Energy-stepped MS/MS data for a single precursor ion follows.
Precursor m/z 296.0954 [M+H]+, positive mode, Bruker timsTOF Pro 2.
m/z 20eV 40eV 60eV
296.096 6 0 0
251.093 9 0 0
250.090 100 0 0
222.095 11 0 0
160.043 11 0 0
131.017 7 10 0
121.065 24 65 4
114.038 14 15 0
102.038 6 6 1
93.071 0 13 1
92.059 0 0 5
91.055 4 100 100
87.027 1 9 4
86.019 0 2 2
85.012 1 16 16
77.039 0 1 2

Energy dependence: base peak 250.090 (C13H16NO2S+) at low CE -> 91.055 (C7H7+) at high CE.
FRAGMENTS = 250.090 C13H16NO2S+, 222.095 C12H16NOS+, 160.043 C6H10NO2S+, 121.065 C8H9O+, 114.038 C5H8NS+, 93.071 C7H9+, 91.055 C7H7+, 85.012 C4H5S+
FORMULA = C14H17NO4S
SMILES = c1ccc(OCC(=O)NC2(C(=O)O)CCSC2)c(C)c1
